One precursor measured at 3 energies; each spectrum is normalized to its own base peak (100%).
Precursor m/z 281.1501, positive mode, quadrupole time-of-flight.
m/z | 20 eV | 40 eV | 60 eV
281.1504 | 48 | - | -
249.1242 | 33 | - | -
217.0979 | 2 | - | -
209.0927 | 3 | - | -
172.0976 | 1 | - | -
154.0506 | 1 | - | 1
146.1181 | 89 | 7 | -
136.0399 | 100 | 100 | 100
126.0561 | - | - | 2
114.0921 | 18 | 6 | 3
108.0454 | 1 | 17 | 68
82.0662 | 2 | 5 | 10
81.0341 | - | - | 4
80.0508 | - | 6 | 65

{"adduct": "[M+H]+", "fragments": "249.1242 C13H17N2O3+; 146.1181 C7H16NO2+; 136.0399 C7H6NO2+; 114.0921 C6H12NO+; 108.0454 C6H6NO+; 82.0662 C5H8N+; 80.0508 C5H6N+", "formula": "C14H20N2O4", "smiles": "C(OC)C1CC(OC)CN1C(=O)c1ccc(C)[nH]c1=O", "name": "3-[(2S,4S)-4-methoxy-2-(methoxymethyl)pyrrolidine-1-carbonyl]-6-methyl-1,2-dihydropyridin-2-one"}
